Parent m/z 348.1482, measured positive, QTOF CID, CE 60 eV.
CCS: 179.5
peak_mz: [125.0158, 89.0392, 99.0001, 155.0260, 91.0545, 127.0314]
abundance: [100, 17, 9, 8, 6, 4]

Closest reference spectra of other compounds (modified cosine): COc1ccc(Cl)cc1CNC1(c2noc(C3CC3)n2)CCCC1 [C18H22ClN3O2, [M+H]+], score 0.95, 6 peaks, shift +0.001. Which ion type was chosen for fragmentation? [M+H]+. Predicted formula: C18H22ClN3O2. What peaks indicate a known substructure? 125.0158 = chlorobenzyl; 91.0545 = benzyl/tropylium. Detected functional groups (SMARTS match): methoxy, secondary amine, benzene ring, aryl chloride. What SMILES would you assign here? COc1cccc(Cl)c1CNC1(c2noc(C3CC3)n2)CCCC1.
